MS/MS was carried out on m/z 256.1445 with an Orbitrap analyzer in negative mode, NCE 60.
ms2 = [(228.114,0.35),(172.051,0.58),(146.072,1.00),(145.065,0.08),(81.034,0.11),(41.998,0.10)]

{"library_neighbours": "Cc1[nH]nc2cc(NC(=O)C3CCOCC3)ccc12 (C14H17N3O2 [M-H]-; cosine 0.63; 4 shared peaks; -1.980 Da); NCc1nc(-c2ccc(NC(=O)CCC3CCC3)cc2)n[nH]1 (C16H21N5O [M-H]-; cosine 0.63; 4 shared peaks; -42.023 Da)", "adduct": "[M-H]-", "neutral_mass": "257.1528", "candidate_formulas": "C10H19F4N3 (+1.0 ppm), C8H16FN9 (+2.0 ppm), C15H19N3O (-4.0 ppm)", "formula": "C15H19N3O", "diagnostic_ions": "41.998 = cyanate", "smiles": "Cc1cccn2c(NC(=O)C(C)C3CCC3)cnc12"}
